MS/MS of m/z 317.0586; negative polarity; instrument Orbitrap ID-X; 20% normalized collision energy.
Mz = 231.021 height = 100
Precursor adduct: [M-H]-
Formula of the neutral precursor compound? C17H15ClO4
Precursor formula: C17H14ClO4-
Note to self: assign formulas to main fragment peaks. 231.021 C13H8ClO2-
Class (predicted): Benzophenones
Tentative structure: CC(C)(Oc1ccc(C(=O)c2ccc(Cl)cc2)cc1)C(=O)O
Compound: Fenofibric acid
